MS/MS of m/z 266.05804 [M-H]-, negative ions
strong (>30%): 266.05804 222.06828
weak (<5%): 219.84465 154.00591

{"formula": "C13H14ClNO3", "precursor_ion": "C13H13ClNO3-", "fragments": "222.06828 C12H13ClNO-", "smiles": "C1CN(C(=O)c2ccc(Cl)cc2)CCC1C(=O)O", "instrument": "Orbitrap ID-X", "collision_energy": "NCE 20"}
